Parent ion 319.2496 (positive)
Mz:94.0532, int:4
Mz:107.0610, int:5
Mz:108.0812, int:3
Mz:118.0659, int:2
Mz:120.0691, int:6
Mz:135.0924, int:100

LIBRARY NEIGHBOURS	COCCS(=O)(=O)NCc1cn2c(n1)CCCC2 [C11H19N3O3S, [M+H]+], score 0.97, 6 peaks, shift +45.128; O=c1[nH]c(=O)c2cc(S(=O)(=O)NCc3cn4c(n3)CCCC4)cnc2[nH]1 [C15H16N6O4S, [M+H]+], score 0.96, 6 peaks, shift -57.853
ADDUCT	[M+H]+
NEUTRAL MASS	318.2420
CANDIDATE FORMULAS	C18H30N4O (+1.1 ppm), C16H35N2O2P (-4.1 ppm), C17H34O5 (+5.3 ppm), C11H27FN10 (+6.0 ppm), C15H34N4OS (-9.5 ppm); 9 CHNOPSFCl formulas within 10 ppm
FORMULA	C18H30N4O
SMILES	C(=O)(NCc1cn2c(n1)CCCC2)N1CC(C(C)C)C1C(C)C
INSTRUMENT	Bruker timsTOF Pro 2
COLLISION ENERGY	60 eV
CCS	186.1
